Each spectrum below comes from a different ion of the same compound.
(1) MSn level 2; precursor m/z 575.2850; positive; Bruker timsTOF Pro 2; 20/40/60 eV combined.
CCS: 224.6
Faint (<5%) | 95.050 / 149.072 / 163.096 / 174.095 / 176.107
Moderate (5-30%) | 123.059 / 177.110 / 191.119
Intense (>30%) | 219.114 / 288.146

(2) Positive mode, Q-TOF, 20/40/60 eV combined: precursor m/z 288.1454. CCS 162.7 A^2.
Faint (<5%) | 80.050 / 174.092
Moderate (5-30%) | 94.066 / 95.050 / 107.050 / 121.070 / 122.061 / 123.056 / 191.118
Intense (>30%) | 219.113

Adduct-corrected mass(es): 287.1389 from 575.2850 as [2M+H]+, 287.1381 from 288.1454 as [M+H]+.
MolecularFormula: C14H17N5O2
Peak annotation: from the [M+H]+ precursor, 219.113 C12H15N2O2+; 191.118 C11H15N2O+; 123.056 C6H7N2O+; 122.061 C7H8NO+; 107.050 C7H7O+
Compound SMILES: NC12CCC1CN(C(=O)c1ccc(Cn3ccnn3)o1)C2
Can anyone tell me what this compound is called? rac-(1R,5S)-3-{5-[(1H-1,2,3-triazol-1-yl)methyl]furan-2-carbonyl}-3-azabicyclo[3.2.0]heptan-1-amine
